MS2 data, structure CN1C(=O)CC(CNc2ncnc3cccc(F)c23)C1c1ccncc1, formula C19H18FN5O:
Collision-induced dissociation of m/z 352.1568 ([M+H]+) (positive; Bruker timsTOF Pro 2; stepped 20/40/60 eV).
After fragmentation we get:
dominant, >30% | 352.1577 [C19H19FN5O+]
intermediate, 5-30% | 164.0624 [C8H7FN3+]	189.1027 [C11H13N2O+]	130.0658	176.0626 [C9H7FN3+]	117.0579	186.0593 [C11H7FN2+]	80.0503	147.0358 [C8H4FN2+]	149.0519 [C8H6FN2+]	110.0608 [C6H8NO+]	132.0791	121.0769
minor, <5% | 161.1079	175.0869 [C10H11N2O+]	335.1313 [C19H16FN4O+]	177.1027 [C10H13N2O+]	325.1475 [C18H18FN4O+]	178.0780 [C9H9FN3+]
